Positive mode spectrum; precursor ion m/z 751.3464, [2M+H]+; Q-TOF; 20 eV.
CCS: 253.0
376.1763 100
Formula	C20H25NO6
